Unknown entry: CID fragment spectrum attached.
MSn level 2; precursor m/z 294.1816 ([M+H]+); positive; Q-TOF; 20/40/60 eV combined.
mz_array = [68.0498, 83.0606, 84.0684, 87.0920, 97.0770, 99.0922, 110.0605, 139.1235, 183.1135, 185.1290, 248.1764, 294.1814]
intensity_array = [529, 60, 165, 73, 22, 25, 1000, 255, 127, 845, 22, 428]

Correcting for [M+H]+, the parent compound comes out at 294.1816 - 1.0073 = 293.1743 Da.
Accurate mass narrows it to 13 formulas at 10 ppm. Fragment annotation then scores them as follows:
C8H23N9OS -1.0 ppm, 99%
C15H23N3O3 +1.3 ppm, 99%
C9H24N7O2P +4.8 ppm, 99%
C8H20FN9O2 +6.6 ppm, 72%
Tie-break: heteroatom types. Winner C15H23N3O3 (+1.3 ppm, RDBE 6); runner-up C8H23N9OS needs more element kinds.
What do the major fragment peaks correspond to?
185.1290 C9H17N2O2+, loss of C6H7NO
183.1135 C9H15N2O2+, loss of C6H9NO
139.1235 C8H15N2+, loss of C7H9NO3
110.0605 C6H8NO+, loss of C9H16N2O2
87.0920 C4H11N2+, loss of C11H13NO3
84.0684 C4H8N2+, loss of C11H16NO3
83.0606 C4H7N2+, loss of C11H17NO3
68.0498 C4H6N+, loss of C11H18N2O3
Substructures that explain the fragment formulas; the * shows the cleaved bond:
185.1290 *N1CCN(C(C(=O)O)C2CC2)CC1
183.1135 *N1CCN(C(C(=O)O)C2CC2)CC1
139.1235 *C(C1CC1)N1CCN(*)CC1
110.0605 *Cc1c(C)noc1C
Record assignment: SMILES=Cc1noc(C)c1CN1CCN(C(C(=O)O)C2CC2)CC1; formula=C15H23N3O3
